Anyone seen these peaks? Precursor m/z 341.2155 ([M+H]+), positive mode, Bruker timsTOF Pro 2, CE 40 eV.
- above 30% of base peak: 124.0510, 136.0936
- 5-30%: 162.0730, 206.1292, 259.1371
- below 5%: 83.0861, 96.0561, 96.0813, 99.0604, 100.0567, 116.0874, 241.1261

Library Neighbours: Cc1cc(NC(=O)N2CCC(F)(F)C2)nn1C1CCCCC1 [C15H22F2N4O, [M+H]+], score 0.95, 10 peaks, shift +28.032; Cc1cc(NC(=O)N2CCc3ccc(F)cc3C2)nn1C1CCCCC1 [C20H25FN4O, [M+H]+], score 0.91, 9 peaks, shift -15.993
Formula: C17H26F2N4O
Precursor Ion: C17H27F2N4O+
Smiles: Cc1cc(NC(=O)N2CCC(C(F)F)CC2)nn1C1CCCCC1
